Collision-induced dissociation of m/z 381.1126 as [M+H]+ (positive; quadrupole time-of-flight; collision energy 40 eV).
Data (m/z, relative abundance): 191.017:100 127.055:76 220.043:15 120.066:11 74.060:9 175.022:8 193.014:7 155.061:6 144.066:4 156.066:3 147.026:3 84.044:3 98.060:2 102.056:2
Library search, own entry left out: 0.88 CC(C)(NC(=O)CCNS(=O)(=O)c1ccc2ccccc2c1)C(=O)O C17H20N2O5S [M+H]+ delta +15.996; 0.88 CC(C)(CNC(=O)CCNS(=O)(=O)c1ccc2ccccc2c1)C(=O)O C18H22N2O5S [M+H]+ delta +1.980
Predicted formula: C17H20N2O6S
Seeing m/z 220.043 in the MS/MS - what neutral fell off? C6H11NO4
Rings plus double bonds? 9
functional_groups: carboxylic acid, amide, alcohol, sulfonamide, benzene ring
2D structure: O=S(=O)(NCCC(=O)NCC(C)(O)C(=O)O)c1ccc2ccccc2c1
